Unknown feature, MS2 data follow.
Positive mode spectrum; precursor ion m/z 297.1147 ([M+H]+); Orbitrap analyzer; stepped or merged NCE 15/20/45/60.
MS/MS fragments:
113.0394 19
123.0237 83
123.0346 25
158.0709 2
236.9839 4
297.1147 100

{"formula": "C16H13FN4O", "smiles": "Cn1cnc(-c2cccc(NC(=O)c3ccc(F)cc3)c2)n1"}
